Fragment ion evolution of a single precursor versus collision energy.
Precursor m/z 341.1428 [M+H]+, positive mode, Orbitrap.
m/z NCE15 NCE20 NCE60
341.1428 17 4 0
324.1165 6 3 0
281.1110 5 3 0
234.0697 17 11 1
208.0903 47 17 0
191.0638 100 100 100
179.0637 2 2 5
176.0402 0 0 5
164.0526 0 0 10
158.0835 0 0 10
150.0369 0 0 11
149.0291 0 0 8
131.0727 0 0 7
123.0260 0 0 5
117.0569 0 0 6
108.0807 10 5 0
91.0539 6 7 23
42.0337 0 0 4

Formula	C18H20N4OS
Smiles	Cn1cc(-c2ccc(CCNC(=O)NCc3ccccc3)s2)cn1
